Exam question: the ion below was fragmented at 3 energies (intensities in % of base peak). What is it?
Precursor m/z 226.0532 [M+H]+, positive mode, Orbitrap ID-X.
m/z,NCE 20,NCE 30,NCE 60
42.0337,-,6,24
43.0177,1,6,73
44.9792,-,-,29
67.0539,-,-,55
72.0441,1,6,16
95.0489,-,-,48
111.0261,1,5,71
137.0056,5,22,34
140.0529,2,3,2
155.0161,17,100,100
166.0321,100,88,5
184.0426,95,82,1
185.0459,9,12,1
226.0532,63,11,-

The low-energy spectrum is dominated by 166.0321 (C8H8NOS+), the high-energy spectrum by 155.0161 (C7H7O2S+).
Q: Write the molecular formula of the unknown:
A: C10H11NO3S
Q: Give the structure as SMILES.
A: C1CN(C(C)=O)Cc2cc(C(=O)O)sc21
